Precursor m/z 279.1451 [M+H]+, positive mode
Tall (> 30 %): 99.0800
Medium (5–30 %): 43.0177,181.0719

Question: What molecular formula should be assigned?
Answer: C13H18N4O3
Question: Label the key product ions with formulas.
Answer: 181.0719 C7H9N4O2+, 99.0800 C6H11O+, 43.0177 C2H3O+
Question: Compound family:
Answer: Imidazopyrimidines
Question: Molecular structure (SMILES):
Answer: CC(=O)CCCCOc1nc(=O)n(C)c2ncn(C)c12
Question: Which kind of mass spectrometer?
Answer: Orbitrap ID-X
Question: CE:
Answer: 20% (normalized)
